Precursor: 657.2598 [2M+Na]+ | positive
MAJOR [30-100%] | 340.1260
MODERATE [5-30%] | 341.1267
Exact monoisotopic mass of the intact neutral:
317.1351
Formula:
C14H18F3N3O2
Instrument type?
Bruker timsTOF Pro 2
CE:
40 eV
CCS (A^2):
245.6
